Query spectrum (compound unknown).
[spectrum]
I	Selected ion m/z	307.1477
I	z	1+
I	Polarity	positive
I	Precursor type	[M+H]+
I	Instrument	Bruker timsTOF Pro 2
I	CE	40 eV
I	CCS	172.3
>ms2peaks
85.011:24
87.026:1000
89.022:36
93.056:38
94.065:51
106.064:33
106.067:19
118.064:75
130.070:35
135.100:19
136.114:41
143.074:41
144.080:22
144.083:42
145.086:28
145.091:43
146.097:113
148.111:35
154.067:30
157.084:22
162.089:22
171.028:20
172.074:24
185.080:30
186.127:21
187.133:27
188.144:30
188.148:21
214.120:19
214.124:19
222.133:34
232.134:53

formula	C16H22N2O2S
groups	amide, thioether, benzene ring
smiles	CCCc1ccccc1NC(=O)C(=O)N(C)C1CCSC1
